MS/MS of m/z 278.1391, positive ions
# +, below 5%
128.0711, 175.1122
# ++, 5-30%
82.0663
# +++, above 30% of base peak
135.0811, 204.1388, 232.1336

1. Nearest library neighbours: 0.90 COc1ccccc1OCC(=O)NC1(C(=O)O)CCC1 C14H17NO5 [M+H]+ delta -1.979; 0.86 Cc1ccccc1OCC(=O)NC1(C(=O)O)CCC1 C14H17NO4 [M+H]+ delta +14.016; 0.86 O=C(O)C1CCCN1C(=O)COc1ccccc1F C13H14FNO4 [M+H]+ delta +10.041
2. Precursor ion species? [M+H]+
3. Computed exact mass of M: 277.1314
4. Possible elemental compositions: C15H19NO4 (+1.5 ppm), C13H21F2NOS (+2.3 ppm), C12H20FNO5 (-2.6 ppm); 15 CHNOPSFCl formulas within 10 ppm
5. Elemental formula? C15H19NO4
6. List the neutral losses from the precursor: CH2O2 (formic acid (or H2O + CO)) to 232.1336
7. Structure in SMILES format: CCc1ccccc1OCC(=O)NC1(C(=O)O)CCC1
8. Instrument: Bruker timsTOF Pro 2
9. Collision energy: 20 eV
10. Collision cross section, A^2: 164.4
